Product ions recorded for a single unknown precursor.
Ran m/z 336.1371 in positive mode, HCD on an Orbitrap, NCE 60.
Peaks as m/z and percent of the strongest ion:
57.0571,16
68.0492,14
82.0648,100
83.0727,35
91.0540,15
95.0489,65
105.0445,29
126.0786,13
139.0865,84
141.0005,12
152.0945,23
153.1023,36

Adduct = [M+H]+
Formula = C16H21N3O3S
Rdbe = 8
Smiles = CC(C)c1nnc(C2CCN(S(=O)(=O)c3ccccc3)CC2)o1
